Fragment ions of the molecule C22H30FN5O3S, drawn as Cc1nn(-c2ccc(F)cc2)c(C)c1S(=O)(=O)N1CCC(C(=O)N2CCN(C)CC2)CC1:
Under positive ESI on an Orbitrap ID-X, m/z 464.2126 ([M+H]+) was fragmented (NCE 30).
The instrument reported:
mass|norm. int.
274.1221|100
253.0440|34
101.1068|31
336.1177|27
364.1121|14
464.2125|12
163.0532|12
82.0647|8
194.1646|5
210.1605|3
